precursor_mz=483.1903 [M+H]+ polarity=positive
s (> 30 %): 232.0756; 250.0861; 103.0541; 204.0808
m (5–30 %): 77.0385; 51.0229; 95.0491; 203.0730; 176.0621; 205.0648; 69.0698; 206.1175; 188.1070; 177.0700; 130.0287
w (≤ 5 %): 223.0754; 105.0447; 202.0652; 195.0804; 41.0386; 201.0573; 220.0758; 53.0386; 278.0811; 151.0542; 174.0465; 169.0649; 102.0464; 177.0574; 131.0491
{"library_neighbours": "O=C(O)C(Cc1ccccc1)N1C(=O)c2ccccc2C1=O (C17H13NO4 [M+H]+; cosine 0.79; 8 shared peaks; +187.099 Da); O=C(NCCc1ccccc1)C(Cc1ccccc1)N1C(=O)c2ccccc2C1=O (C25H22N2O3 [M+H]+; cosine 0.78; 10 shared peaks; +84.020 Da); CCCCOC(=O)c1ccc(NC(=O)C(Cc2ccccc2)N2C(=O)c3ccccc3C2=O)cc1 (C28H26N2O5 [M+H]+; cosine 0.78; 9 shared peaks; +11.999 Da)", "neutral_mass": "482.1842", "formula": "C29H26N2O5", "fragments": "250.0861 C16H12NO2+, 232.0756 C16H10NO+, 204.0808 C15H10N+, 203.0730 C15H9N+, 103.0541 C8H7+, 95.0491 C6H7O+, 77.0385 C6H5+, 51.0229 C4H3+", "rdbe": "18", "groups": "ester; lactam; imide; benzene ring", "smiles": "C1(=O)C(OC(=O)C(Cc2ccccc2)N2C(=O)c3ccccc3C2=O)C(C)(C)CN1c1ccccc1", "instrument": "Orbitrap ID-X, MSn scans merged into one pseudo-MS2", "collision_energy": "stepped or merged NCE 20/30/40/60"}
